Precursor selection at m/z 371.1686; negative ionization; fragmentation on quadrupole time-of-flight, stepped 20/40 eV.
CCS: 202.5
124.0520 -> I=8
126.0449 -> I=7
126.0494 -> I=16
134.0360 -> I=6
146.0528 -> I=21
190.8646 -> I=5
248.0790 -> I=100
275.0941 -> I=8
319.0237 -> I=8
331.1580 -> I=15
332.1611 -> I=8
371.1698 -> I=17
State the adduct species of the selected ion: [M-H]-
What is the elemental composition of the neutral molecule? C20H22F2N4O
Formula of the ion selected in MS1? C20H21F2N4O-
Assign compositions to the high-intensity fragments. 331.1580 C20H19N4O-, 146.0528 C5H6F2N3-, 124.0520 C5H6N3O-
What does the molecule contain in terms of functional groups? urea; benzene ring; pyrazole
Identify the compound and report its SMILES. Cn1ncc(NC(=O)NCC(C)(C)c2ccc3ccccc3c2)c1C(F)F
Any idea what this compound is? 3-[5-(difluoromethyl)-1-methyl-1H-pyrazol-4-yl]-1-[2-methyl-2-(naphthalen-2-yl)propyl]urea
